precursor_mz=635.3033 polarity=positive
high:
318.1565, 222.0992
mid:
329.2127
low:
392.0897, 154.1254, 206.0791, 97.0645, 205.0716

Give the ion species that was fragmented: [2M+H]+. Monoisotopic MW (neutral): 317.1488. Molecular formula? C15H19N5O3. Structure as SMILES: O=C(NCCCn1c(-c2ncccn2)noc1=O)C1CCCC1. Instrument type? Bruker timsTOF Pro 2. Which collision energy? stepped 20/40/60 eV. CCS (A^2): 242.2.
